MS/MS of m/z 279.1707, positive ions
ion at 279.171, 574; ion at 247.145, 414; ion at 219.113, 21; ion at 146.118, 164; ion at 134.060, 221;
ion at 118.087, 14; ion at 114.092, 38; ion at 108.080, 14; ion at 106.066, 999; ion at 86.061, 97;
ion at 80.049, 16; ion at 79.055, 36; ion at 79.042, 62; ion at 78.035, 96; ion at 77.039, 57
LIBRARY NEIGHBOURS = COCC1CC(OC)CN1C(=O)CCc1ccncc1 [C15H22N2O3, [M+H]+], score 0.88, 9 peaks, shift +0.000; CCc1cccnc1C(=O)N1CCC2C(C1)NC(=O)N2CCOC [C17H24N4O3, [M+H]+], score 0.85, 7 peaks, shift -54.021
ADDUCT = [M+H]+
NEUTRAL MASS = 278.1630
FORMULA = C15H22N2O3
NEUTRAL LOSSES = CH4O (methanol) to 247.145
RDBE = 6
SMILES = COCCC1COCCN1C(=O)C(C)c1cccnc1
INSTRUMENT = Bruker timsTOF Pro 2
COLLISION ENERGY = 20/40/60 eV combined
CCS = 167.9
